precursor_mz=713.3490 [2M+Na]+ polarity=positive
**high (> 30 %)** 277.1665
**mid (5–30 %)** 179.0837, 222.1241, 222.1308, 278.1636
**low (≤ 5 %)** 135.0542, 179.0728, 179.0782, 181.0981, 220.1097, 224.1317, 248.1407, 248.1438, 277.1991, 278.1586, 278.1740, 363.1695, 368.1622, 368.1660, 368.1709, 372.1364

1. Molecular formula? C17H23N5O3
2. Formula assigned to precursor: C34H46N10NaO6+
3. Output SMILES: C1(C)OC(C)Cc2c(C(=O)N3CCN(Cc4ccon4)CC3)n[nH]c21
4. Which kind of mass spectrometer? Bruker timsTOF Pro 2
5. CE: 60 eV
6. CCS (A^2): 263.8
